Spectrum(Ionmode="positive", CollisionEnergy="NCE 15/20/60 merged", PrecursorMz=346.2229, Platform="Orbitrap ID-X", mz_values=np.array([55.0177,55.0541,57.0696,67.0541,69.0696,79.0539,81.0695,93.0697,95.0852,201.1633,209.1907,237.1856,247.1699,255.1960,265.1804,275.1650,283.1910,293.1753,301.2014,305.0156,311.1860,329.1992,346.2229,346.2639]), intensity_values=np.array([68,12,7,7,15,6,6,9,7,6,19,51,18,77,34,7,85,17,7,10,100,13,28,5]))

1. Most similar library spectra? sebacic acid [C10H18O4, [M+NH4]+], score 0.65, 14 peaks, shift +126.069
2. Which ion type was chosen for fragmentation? [M+NH4]+
3. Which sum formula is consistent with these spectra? C17H28O6
4. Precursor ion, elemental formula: C17H32NO6+
5. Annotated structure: CCCCCCCCCCC(C(=O)O)C1(C(=O)O)CCC(=O)O1
6. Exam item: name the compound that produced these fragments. Spiculisporic acid
